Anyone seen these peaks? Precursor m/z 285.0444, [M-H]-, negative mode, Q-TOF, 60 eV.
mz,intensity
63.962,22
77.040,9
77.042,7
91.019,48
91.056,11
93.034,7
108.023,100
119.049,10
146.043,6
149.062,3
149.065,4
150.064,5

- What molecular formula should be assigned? C12H14O6S
- Tentative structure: O=C(O)CCS(=O)(=O)c1ccc2c(c1)OCCCO2
